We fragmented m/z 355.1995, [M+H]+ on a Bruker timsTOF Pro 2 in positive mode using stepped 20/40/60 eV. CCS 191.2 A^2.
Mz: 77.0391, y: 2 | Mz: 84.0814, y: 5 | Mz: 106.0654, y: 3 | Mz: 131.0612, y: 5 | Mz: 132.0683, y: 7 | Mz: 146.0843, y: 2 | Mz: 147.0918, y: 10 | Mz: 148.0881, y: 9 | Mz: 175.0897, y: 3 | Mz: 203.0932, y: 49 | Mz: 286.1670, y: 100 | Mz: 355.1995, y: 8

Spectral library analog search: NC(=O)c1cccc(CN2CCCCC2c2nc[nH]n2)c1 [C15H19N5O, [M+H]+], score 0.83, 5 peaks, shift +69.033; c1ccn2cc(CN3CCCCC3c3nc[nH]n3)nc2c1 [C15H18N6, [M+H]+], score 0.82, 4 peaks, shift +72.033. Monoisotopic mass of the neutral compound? 354.1917. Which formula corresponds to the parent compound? C17H22N8O. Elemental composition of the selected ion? C17H23N8O+. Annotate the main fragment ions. 286.1670 C15H20N5O+; 203.0932 C10H11N4O+; 148.0881 C8H10N3+; 84.0814 C5H10N+. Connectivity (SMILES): Cc1nn(C)c(C)c1-c1cc(C(=O)N2CCCC2Cn2cncn2)[nH]n1.
